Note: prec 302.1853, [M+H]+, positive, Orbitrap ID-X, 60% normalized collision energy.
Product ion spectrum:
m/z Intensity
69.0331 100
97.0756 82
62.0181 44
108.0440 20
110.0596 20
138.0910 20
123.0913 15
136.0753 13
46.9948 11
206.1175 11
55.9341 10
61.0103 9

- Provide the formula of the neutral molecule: C17H23N3O2
- Assign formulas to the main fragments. 138.0910 C8H12NO+, 110.0596 C6H8NO+, 108.0440 C6H6NO+, 97.0756 C5H9N2+, 69.0331 C4H5O+
- Tentative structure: CCOc1ccc(NC(=O)CC(C)n2nc(C)cc2C)cc1
- Compound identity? 3-(3,5-dimethyl-1H-pyrazol-1-yl)-N-(4-ethoxyphenyl)butanamide
